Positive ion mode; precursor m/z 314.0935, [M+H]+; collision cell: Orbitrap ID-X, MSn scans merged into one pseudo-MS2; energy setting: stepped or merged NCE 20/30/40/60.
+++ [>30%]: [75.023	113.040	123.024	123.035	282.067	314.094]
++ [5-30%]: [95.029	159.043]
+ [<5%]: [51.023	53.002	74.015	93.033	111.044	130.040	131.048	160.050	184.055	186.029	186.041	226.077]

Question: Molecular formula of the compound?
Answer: C16H12FN3O3
Question: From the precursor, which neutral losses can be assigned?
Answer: CH4O (methanol) to 282.067
Question: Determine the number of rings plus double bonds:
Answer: 12
Question: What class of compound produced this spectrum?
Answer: Benzene and substituted derivatives / Benzophenones
Question: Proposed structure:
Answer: COC(=O)Nc1nc2ccc(C(=O)c3ccc(F)cc3)cc2[nH]1
Question: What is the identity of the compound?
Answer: Flubendazole
